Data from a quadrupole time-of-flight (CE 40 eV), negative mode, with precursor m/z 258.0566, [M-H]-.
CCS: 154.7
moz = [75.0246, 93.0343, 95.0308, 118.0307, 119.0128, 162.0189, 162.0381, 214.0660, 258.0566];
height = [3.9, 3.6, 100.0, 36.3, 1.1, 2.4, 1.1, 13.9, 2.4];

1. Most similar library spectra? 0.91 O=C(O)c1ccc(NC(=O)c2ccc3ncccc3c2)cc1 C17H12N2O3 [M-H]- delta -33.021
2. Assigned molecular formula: C14H10FNO3
3. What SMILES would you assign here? O=C(O)c1ccc(NC(=O)c2ccc(F)cc2)cc1
4. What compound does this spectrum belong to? 4-(4-fluorobenzamido)benzoic acid
